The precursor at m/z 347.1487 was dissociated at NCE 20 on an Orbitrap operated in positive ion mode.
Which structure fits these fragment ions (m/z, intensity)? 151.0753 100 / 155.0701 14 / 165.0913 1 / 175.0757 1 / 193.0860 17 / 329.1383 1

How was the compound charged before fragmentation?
[M+H]+
Possible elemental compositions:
C19H22O6 (-0.6 ppm), C15H18F4N4O (-0.7 ppm), C14H25F3O4S (-3.3 ppm), C10H16F2N10O2 (-3.3 ppm), C10H21F3N6O2S (+4.5 ppm); 37 CHNOPSFCl formulas within 5 ppm
Composition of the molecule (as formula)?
C19H22O6
Give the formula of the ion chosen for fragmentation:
C19H23O6+
Chemotaxonomic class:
Phenylpropanoids and polyketides > Linear 1,3-diarylpropanoids > Chalcones and dihydrochalcones
Output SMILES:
COc1cc(O)c(C(=O)CCc2ccc(OC)c(OC)c2)c(OC)c1
What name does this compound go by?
3-(3,4-dimethoxyphenyl)-1-(2-hydroxy-4,6-dimethoxyphenyl)propan-1-one
Which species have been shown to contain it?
Garcinia nervosa
